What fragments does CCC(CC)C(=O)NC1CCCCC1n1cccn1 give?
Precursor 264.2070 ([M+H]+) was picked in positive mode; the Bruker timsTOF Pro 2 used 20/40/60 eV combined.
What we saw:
mz[69.045] = 5 "C3H5N2+"
mz[71.086] = 10 "C5H11+"
mz[79.054] = 7 "C6H7+"
mz[81.070] = 24 "C6H9+"
mz[98.097] = 50 "C6H12N+"
mz[99.080] = 2 "C6H11O+"
mz[116.107] = 32 "C6H14NO+"
mz[149.108] = 10 "C9H13N2+"
mz[166.134] = 30 "C9H16N3+"
mz[196.170] = 100 "C12H22NO+"
mz[246.196] = 3 "C15H24N3+"
mz[264.208] = 37 "C15H26N3O+"
Ion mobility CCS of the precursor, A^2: 160.5
